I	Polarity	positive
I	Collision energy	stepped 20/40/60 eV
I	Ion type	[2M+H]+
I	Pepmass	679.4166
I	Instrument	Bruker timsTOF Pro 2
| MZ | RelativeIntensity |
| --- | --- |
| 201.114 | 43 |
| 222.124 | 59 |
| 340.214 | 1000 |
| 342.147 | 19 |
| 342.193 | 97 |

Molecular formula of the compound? C19H25N5O
Annotate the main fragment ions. 340.214 C19H26N5O+; 201.114 C11H13N4+
Identified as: N-[(1-methylcyclopentyl)methyl]-3-phenyl-5H,6H,7H,8H-[1,2,4]triazolo[4,3-a]pyrazine-7-carboxamide
Give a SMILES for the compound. CC1(CNC(=O)N2CCn3c(nnc3-c3ccccc3)C2)CCCC1
